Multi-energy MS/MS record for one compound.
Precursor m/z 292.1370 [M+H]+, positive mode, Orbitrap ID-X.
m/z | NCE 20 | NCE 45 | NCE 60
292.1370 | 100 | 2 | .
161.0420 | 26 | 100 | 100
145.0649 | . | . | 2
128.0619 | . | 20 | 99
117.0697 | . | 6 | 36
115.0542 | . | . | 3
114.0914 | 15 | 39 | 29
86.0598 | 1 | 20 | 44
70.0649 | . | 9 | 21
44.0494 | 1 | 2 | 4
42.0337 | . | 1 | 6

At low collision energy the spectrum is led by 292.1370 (C16H22NO2S+); at high energy, 161.0420 (C10H9S+) takes over.
Fragments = 161.0420 C10H9S+, 114.0914 C6H12NO+, 86.0598 C4H8NO+, 70.0649 C4H8N+
Formula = C16H21NO2S
Smiles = OC1CN(CCCOCCc2ccc3sccc3c2)C1
Name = Edonerpic
